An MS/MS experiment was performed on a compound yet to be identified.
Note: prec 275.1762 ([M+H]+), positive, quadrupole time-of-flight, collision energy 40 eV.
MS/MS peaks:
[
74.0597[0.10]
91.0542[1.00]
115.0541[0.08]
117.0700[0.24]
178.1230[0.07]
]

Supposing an [M+H]+ ion, M works out to 275.1762 - 1.0073 = 274.1689 Da.
Searched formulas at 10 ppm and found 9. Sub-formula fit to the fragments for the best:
C9H22N8S +0.4 ppm, 79%
C13H23FN2O3 -1.3 ppm, 7%
C16H22N2O2 +2.9 ppm, 100%
C11H23ClN6 +6.0 ppm, 12%
C9H19FN8O +8.5 ppm, 79%
Formula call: C16H22N2O2 | +2.9 ppm | RDBE 7
Fragment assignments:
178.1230 C11H16NO+, loss of C5H7NO
117.0700 C9H9+, loss of C7H14N2O2
115.0541 C9H7+, loss of C7H16N2O2
91.0542 C7H7+, loss of C9H16N2O2; benzyl/tropylium
74.0597 C3H8NO+, loss of C13H15NO
Formula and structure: C16H22N2O2; C=CC(C)NC(=O)N1CCOC(Cc2ccccc2)C1
